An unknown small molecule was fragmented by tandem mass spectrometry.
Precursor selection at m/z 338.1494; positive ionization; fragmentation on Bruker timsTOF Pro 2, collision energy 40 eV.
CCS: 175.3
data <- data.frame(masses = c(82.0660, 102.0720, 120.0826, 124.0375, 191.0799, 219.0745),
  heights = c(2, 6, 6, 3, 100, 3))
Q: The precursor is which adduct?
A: [M+H]+
Q: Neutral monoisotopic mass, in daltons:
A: 337.1413
Q: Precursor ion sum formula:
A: C14H20F4N3O2+
Q: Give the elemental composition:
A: C14H19F4N3O2
Q: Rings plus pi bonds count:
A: 5
Q: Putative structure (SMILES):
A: C1C(F)CC(CO)N1C(=O)Cc1c(C)nn(CC(F)(F)F)c1C
